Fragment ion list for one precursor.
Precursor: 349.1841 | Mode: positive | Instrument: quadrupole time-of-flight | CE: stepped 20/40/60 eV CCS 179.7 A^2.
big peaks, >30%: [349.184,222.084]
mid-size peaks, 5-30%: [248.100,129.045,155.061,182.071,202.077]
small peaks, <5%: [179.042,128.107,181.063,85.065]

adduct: [M+H]+
neutral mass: 348.1762
precursor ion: C18H23F2N4O+
formula: C18H22F2N4O
smiles: c1ccc2c(N3CCN(CC4CCCO4)CC3)nc(C(F)F)nc2c1
